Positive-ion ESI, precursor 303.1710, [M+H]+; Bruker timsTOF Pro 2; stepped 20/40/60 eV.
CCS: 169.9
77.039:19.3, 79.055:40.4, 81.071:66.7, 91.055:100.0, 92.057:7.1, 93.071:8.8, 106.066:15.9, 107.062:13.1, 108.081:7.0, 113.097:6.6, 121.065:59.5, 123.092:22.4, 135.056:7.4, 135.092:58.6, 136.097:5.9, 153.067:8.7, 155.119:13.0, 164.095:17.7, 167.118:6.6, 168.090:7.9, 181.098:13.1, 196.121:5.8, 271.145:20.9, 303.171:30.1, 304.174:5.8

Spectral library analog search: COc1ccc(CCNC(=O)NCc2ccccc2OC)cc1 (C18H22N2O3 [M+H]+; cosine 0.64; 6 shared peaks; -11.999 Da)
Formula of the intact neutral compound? C17H22N2O3
Parent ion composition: C17H23N2O3+
Main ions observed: 121.065 C8H9O+, 91.055 C7H7+, 81.071 C6H9+
Are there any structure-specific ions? 77.039 = phenyl
Which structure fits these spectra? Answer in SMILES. COCC1(c2noc(COc3ccccc3C)n2)CCCC1
